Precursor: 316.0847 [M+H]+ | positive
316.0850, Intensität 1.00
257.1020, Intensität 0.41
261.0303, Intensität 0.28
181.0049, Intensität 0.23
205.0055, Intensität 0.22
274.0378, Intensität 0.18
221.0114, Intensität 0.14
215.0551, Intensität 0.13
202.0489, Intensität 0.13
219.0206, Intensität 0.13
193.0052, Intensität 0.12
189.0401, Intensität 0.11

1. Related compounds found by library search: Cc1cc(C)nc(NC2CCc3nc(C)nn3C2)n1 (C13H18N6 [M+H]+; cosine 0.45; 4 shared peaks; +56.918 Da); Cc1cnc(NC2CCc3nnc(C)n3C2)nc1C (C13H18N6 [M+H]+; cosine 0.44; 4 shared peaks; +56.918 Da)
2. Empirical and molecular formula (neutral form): C12H12F3N5S
3. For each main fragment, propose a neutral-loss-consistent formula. 274.0378 C9H7F3N5S+, 261.0303 C8H6F3N5S+, 181.0049 C5H4F3N2S+
4. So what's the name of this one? 2-{5H,6H,7H,8H,9H-[1,2,4]triazolo[4,3-a]azepin-3-ylsulfanyl}-4-(trifluoromethyl)pyrimidine
5. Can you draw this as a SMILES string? c1(Sc2nnc3n2CCCCC3)nccc(C(F)(F)F)n1
6. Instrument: Bruker timsTOF Pro 2
7. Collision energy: 40 eV
8. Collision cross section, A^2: 162.3
